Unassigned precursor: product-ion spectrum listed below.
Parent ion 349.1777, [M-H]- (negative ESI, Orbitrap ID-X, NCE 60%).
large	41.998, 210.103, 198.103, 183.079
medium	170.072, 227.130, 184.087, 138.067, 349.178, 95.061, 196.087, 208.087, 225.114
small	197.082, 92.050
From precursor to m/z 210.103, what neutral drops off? C6H9N3O. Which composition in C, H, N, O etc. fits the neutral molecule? C19H22N6O. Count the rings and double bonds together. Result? 12. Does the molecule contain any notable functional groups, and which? amide; benzene ring; piperidine; pyrazole. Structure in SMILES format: Cc1cc(C(=O)N2CCC(c3nc(-c4ccccc4)n[nH]3)CC2)nn1C.
